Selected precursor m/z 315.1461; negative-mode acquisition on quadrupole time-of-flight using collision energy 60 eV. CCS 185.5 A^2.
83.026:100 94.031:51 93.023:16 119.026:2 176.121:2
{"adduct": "[M-H]-", "formula": "C16H20N4O3", "fragments": "94.031 C5H4NO-, 83.026 C3H3N2O-", "rdbe": "9", "smiles": "Cc1nc(C2(NC(=O)c3ccc(O)nc3)CCCCCC2)no1"}
